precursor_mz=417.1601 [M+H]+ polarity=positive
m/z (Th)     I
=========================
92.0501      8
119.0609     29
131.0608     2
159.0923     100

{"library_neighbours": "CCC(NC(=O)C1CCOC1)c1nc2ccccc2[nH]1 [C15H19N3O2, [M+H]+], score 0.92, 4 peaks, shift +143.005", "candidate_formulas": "C12H23ClF6N6O (+0.5 ppm), C20H24N4O4S (+2.4 ppm), C25H24N2O2S (-7.3 ppm); 170 CHNOPSFCl formulas within 10 ppm", "formula": "C20H24N4O4S", "precursor_ion": "C20H25N4O4S+", "fragments": "159.0923 C10H11N2+, 119.0609 C7H7N2+", "groups": "amide; sulfonamide; benzene ring; pyrrolidine; furan; imidazole", "smiles": "Cc1oc(C(=O)NC(C)(C)c2nc3ccccc3[nH]2)cc1S(=O)(=O)N1CCCC1", "instrument": "Bruker timsTOF Pro 2", "collision_energy": "60 eV", "ccs": "211.3"}
